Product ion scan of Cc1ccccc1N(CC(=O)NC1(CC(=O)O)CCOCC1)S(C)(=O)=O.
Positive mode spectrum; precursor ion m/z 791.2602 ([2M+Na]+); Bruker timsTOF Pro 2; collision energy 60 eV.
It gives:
186.0783:3 208.0590:13 266.0461:18 407.1249:100
CCS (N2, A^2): 270.4
